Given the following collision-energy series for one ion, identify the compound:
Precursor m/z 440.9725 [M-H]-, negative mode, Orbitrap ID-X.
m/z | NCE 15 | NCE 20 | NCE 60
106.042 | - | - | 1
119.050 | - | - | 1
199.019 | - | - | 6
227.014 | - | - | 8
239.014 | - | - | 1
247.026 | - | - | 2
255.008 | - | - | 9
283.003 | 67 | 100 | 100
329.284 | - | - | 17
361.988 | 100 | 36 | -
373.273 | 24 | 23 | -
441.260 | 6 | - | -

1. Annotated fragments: 283.003 C10H7N2O6S-
2. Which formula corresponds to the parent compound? C17H12Cl2N2O6S
3. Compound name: Lirimilast
4. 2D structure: CS(=O)(=O)Oc1ccc2c(NC(N)=O)c(C(=O)c3ccc(Cl)cc3Cl)oc2c1
